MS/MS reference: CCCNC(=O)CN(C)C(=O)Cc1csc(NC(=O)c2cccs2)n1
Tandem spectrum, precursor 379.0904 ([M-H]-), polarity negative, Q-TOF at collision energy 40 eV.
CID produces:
over 30% at m/z 150.9970 [C6H3N2OS-]; 248.9802 [C10H5N2O2S2-].
5 to 30% at m/z 82.9964 [C4H3S-]; 137.9892 [C5H2N2OS-]; 164.9766 [C6HN2O2S-].
up to 5% at m/z 220.9857 [C9H5N2OS2-]; 223.0009 [C9H7N2OS2-]; 250.9745.
CCS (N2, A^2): 184.8
